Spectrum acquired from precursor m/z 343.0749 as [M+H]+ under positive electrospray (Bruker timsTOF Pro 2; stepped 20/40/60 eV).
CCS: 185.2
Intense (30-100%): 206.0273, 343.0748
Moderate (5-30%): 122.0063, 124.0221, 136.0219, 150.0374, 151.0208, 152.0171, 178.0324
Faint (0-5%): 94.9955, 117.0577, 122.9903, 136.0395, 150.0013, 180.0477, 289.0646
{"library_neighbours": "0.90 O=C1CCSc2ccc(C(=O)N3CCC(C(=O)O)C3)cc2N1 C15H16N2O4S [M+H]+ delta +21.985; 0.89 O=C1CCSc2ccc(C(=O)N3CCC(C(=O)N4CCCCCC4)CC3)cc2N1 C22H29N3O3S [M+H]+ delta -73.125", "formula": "C17H14N2O4S", "rdbe": "12", "smiles": "O=C1CCSc2ccc(C(=O)Nc3ccc4c(c3)OCO4)cc2N1"}
